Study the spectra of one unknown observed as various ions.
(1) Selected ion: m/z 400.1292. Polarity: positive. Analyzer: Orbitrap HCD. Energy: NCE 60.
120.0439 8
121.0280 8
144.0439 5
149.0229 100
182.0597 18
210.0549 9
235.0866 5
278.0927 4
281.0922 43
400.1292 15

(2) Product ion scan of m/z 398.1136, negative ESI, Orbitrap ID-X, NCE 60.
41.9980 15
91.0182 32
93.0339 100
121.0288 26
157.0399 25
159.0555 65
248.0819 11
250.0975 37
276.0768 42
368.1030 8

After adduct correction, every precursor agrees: 399.1219 from 400.1292 as [M+H]+, 399.1209 from 398.1136 as [M-H]-.
1. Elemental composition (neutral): C23H17N3O4
2. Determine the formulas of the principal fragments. from the [M+H]+ precursor, 210.0549 C13H8NO2+, 182.0597 C12H8NO+, 149.0229 C8H5O3+, 121.0280 C7H5O2+, 120.0439 C7H6NO+
3. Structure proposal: Cc1nc2ccccc2c(=O)n1-c1cccc(NC(=O)c2ccc3c(c2)OCO3)c1
